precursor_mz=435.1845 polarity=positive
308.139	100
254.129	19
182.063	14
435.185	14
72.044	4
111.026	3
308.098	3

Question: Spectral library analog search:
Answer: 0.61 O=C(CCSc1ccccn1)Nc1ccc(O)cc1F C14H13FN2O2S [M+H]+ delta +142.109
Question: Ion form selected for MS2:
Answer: [M+H]+
Question: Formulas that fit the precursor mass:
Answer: C24H26N4O2S (-1.0 ppm), C15H32ClFN4O5S (+1.4 ppm), C19H26F4N4OS (+2.0 ppm), C23H30O6S (+2.1 ppm), C22H33Cl2FO3 (-4.3 ppm); 93 CHNOPSFCl formulas within 5 ppm
Question: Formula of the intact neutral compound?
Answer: C24H26N4O2S
Question: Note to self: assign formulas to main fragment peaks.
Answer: 308.139 C18H18N3O2+, 254.129 C15H16N3O+, 182.063 C9H12NOS+
Question: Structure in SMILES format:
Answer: C(Cc1cccs1)NC(=O)CCn1ccn2nc(-c3ccc(C(C)C)cc3)cc2c1=O
Question: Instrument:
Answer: Orbitrap ID-X
Question: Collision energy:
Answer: NCE 20%
